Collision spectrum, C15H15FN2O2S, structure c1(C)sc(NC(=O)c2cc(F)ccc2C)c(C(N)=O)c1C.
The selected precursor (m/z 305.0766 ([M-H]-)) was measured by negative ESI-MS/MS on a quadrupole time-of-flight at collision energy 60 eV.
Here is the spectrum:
above 30% of base peak: m/z 109.046 125.030 89.039
5-30%: m/z 134.040 287.067 152.017 99.027 125.034 118.030 119.033 124.021 124.028 111.014 124.030 133.041 116.038 90.034 118.027
below 5%: m/z 78.036
CCS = 170.3
